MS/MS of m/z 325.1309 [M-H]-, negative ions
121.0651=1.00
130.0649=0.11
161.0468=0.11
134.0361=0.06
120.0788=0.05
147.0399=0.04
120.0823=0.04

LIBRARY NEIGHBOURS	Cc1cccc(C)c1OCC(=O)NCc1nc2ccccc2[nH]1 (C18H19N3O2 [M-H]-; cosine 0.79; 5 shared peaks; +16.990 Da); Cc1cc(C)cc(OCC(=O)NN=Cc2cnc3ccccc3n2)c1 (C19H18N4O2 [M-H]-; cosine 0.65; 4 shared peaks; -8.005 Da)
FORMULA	C17H18N4O3
FRAGMENTS	161.0468 C7H5N4O-, 134.0361 C6H4N3O-, 130.0649 C9H8N-, 121.0651 C8H9O-, 120.0823 C8H10N-
SMILES	Cc1cccc(C)c1OCC(=O)NCc1nc(-c2ccco2)n[nH]1
NAME	2-(2,6-dimethylphenoxy)-N-{[3-(furan-2-yl)-1H-1,2,4-triazol-5-yl]methyl}acetamide
INSTRUMENT	Bruker timsTOF Pro 2
COLLISION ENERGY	60 eV
CCS	192.2
